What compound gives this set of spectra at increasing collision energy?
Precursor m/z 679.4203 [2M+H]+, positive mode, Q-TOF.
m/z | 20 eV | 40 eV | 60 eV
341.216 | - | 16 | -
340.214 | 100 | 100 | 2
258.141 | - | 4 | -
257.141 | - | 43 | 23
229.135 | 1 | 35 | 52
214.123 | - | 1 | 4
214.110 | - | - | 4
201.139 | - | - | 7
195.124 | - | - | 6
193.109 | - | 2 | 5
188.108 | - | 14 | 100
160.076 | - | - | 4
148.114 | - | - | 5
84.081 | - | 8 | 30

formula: C19H25N5O
smiles: Cc1ccc2c(c1)N(C(=O)c1nnn(C3CCNCC3)c1C)CCC2
